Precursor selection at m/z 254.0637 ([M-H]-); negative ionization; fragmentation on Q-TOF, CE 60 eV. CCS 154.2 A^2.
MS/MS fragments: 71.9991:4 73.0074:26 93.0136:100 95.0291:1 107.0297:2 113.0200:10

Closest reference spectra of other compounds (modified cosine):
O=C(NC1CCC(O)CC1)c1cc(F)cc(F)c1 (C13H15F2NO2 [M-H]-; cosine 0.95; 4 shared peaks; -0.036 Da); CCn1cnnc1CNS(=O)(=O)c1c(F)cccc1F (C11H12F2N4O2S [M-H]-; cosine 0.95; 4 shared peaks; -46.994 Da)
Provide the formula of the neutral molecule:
C12H11F2NO3
Annotate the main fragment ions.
113.0200 C6H3F2-; 93.0136 C6H2F-; 73.0074 C6H-; 71.9991 C6-
What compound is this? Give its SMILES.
N(CC(=O)O)(C(=O)c1cc(F)ccc1F)C1CC1
